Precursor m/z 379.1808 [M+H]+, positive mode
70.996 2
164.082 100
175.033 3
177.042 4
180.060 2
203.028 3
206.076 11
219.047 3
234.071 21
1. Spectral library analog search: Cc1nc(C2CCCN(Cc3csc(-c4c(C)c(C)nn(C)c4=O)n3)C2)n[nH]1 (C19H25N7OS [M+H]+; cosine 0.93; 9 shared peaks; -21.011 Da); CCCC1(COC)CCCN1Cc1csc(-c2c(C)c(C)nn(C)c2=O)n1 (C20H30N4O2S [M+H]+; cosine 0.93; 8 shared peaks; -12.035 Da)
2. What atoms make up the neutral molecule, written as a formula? C18H26N4O3S
3. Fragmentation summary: 234.071 C11H12N3OS+; 206.076 C10H12N3S+; 203.028 C10H7N2OS+; 175.033 C9H7N2S+
4. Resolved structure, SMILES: Cc1nn(C)c(=O)c(-c2nc(CN(C)C3(CO)CCOCC3)cs2)c1C
5. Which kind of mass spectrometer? Bruker timsTOF Pro 2
6. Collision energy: 60 eV
7. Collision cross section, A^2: 186.8
